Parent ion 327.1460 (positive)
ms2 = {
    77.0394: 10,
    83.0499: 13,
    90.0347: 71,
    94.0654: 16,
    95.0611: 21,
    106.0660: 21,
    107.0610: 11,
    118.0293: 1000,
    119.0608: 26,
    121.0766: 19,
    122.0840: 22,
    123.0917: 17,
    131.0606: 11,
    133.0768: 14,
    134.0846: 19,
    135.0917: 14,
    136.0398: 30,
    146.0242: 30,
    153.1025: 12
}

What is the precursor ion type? [M+H]+. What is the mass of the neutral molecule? 326.1379. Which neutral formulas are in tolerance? C17H18N4O3 (+2.6 ppm), C15H20F2N4S (+3.2 ppm), C13H24ClFN2O4 (-6.6 ppm), C14H19F5N2O (-9.3 ppm); 45 CHNOPSFCl formulas within 10 ppm. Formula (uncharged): C17H18N4O3. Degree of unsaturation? 11. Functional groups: amide; pyridine; furan; pyrazole. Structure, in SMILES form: Cn1nccc1C1OCCC1CNC(=O)c1nccc2occc12. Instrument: Bruker timsTOF Pro 2. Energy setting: 60 eV. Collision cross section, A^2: 173.5.
